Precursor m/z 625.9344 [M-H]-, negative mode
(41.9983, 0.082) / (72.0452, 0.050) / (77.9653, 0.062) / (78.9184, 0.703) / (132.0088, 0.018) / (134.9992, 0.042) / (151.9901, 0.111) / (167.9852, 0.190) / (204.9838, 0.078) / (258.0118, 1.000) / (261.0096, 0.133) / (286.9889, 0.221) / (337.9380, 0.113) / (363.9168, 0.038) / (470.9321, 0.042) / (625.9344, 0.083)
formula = C24H17BrCl2FN3O5S
precursor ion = C24H16BrCl2FN3O5S-
fragments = 151.9901 C7H3ClNO-, 78.9184 Br-, 77.9653 NO2S-, 72.0452 C3H6NO-, 41.9983 CNO-
diagnostic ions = 78.9184 = bromide, 41.9983 = cyanate
smiles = C(=O)(Cc1ccc(Br)c(Oc2cc(Cl)cc(C#N)c2)c1F)Nc1ccc(S(=O)(=O)NC(=O)CC)cc1Cl
name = Elsulfavirine
instrument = Orbitrap ID-X, MSn scans merged into one pseudo-MS2
collision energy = NCE 20/30/40/60 merged
